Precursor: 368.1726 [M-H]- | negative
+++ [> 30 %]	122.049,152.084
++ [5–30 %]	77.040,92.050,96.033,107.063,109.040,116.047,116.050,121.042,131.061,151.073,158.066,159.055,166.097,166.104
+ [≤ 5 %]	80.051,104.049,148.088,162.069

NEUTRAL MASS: 369.1801
FORMULA: C19H23N5O3
SMILES: C1CN(C(=O)NC2CC(=O)N(c3ccccc3)C2)CCC1c1nc(C)no1
NAME: 4-(3-methyl-1,2,4-oxadiazol-5-yl)-N-(5-oxo-1-phenylpyrrolidin-3-yl)piperidine-1-carboxamide
INSTRUMENT: Bruker timsTOF Pro 2
COLLISION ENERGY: 60 eV
CCS: 199.7
